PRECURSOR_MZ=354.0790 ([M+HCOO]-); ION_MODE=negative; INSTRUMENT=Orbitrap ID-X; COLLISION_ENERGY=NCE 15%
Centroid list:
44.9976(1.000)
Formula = C15H13F2NO4
Smiles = c1(C(=O)OCC)cn2c3c(c(F)c(F)cc3c1=O)OCC2C
